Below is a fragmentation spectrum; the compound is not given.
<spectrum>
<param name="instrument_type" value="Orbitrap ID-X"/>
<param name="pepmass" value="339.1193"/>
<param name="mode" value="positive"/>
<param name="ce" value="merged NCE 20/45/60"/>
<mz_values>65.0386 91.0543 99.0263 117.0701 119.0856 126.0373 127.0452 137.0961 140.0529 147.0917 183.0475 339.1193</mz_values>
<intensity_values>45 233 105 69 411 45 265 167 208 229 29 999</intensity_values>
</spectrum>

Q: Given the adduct [M+H]+, what is the neutral mass? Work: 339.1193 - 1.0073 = 338.1120 Da.
5 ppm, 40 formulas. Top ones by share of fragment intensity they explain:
C16H22N2O2S2 -0.7 ppm, 100%
C13H20F2N2O4S +2.5 ppm, 100%
C9H19FN8OS2 +3.8 ppm, 98%
C11H17F3N6OS -4.9 ppm, 100%
Equal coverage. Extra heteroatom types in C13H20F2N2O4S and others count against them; C16H22N2O2S2 stands (-0.7 ppm, RDBE 7).
Candidate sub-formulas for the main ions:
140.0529 C7H10NS+, loss of C9H13NO2S
127.0452 C6H9NS+, loss of C10H14NO2S
126.0373 C6H8NS+, loss of C10H15NO2S
119.0856 C9H11+, loss of C7H12N2O2S2
117.0701 C9H9+, loss of C7H14N2O2S2
Substructures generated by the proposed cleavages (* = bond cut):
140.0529 *CCc1sc(C)nc1C
127.0452 *Cc1sc(C)nc1C
126.0373 *Cc1sc(C)nc1C
119.0856 *c1cc(C)c(C)cc1C
The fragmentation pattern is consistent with Cc1nc(C)c(CCNS(=O)(=O)c2cc(C)c(C)cc2C)s1, formula C16H22N2O2S2.
